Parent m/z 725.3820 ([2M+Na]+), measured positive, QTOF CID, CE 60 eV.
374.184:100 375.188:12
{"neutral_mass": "351.1958", "formula": "C18H26FN3O3"}
